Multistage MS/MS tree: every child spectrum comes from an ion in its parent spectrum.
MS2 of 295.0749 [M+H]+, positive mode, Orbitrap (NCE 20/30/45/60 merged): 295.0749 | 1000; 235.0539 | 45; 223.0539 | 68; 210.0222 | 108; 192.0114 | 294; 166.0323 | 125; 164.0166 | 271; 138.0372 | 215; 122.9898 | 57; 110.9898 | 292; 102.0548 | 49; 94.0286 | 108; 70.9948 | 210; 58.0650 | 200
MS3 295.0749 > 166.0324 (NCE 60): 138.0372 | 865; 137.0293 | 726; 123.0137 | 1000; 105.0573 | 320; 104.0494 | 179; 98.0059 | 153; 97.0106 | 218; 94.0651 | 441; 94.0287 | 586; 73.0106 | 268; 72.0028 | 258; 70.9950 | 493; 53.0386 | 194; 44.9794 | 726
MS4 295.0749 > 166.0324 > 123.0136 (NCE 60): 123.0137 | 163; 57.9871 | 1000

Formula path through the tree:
C13H15N2O4S+ -(C5H7NO3)-> C8H8NOS+ -(C2H3O)-> C6H5NS+
Formula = C13H14N2O4S
Smiles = Cc1sc(-c2ccco2)nc1C(=O)N(C)C(C)C(=O)O
